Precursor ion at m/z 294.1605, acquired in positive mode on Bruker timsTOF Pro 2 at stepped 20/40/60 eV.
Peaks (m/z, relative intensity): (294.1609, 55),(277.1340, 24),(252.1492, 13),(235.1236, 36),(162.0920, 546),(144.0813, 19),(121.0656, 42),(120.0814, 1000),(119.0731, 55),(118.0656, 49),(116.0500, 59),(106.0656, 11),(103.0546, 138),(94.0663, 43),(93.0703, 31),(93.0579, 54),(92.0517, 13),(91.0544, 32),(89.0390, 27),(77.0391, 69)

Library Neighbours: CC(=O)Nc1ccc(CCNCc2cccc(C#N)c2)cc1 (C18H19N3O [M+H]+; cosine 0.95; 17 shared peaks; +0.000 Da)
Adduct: [M+H]+
Neutral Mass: 293.1528
Formula: C18H19N3O
Smiles: CC(=O)Nc1ccc(CCNCc2ccc(C#N)cc2)cc1
